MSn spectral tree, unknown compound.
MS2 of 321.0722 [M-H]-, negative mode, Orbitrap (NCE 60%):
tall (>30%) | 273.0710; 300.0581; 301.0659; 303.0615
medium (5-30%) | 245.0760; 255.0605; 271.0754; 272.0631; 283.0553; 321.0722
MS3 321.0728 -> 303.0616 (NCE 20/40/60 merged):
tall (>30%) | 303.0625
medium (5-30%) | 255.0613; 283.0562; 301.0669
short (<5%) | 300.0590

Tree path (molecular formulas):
C20H11F2O2- -(H2O)-> C20H9F2O-
Question: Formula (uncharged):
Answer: C20H12F2O2
Question: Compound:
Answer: (S)-3,3'-Difluoro-[1,1'-binaphthalene]-2,2'-diol
Question: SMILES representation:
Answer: Oc1c(F)cc2ccccc2c1-c1c(O)c(F)cc2ccccc12
